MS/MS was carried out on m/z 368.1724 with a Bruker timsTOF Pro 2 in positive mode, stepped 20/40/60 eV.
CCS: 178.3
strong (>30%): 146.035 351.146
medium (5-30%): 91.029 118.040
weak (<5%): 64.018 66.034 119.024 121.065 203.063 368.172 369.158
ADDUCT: [M+H]+
FORMULA: C19H21N5O3
SMILES: O=C(NCC(C)Cc1ccc(OC)cc1)c1ccnc2c(C(N)=O)cnn12
NAME: N7-[3-(4-methoxyphenyl)-2-methylpropyl]pyrazolo[1,5-a]pyrimidine-3,7-dicarboxamide
